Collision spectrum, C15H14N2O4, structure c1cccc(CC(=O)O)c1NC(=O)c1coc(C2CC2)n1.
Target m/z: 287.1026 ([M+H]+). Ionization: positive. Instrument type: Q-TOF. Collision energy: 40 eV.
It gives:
dominant (above 30% of base peak) | 136.040
intermediate (5-30%) | 128.050, 108.045, 80.050
minor (below 5%) | 154.050, 146.061, 132.044, 78.034
Collision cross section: 163.3
